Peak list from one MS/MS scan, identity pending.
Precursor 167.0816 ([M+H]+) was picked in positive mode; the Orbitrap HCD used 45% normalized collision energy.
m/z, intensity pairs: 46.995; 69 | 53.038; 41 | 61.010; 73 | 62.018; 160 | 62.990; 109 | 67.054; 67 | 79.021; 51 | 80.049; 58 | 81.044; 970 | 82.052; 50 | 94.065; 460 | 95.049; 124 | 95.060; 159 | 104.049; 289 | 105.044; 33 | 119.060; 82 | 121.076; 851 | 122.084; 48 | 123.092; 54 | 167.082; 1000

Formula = C8H10N2O2
Smiles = O=C(O)C1CCn2cncc2C1
